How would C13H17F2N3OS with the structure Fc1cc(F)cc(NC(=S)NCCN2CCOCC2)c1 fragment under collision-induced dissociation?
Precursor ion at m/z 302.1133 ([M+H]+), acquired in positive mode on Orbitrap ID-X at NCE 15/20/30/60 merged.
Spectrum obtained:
strong (>30%): 215.0450 302.1133
medium (5-30%): 44.0495 61.0106 155.0414
weak (<5%): 62.0182 114.0913 131.1178
